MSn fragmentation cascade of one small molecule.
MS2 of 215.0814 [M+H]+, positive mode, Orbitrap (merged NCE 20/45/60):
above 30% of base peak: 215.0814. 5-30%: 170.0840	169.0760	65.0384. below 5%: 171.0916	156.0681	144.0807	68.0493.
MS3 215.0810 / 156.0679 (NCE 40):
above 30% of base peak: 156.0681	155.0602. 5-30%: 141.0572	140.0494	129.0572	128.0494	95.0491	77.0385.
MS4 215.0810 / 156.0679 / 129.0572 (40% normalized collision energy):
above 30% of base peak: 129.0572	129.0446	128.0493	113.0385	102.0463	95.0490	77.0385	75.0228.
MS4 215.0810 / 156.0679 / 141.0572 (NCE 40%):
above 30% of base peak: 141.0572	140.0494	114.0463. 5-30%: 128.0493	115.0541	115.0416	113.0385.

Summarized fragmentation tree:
C12H11N2O2+, minus C2H3O2 gives C10H8N2+, minus CHN gives C9H7N+
C12H11N2O2+, minus C2H3O2 gives C10H8N2+, minus HN gives C10H7N+
{"formula": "C12H10N2O2", "smiles": "C(=O)(O)c1ccc(-c2ccc(C)nn2)cc1", "name": "4-(6-METHYLPYRIDAZIN-3-YL)BENZOIC ACID"}
